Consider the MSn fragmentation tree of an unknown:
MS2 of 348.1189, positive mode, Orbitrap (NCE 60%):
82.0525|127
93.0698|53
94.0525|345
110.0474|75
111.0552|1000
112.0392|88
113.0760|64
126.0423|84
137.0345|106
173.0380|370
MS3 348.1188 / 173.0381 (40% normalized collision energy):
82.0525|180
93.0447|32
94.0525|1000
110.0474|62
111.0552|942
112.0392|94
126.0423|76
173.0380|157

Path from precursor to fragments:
C14H20F2N3O3S+, minus C8H11F2NO gives C6H9N2O2S+
{"adduct": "[M+H]+", "formula": "C14H19F2N3O3S", "smiles": "CS(=O)(=O)c1ccnc(NC(=O)NCCC2CCC(F)(F)C2)c1"}
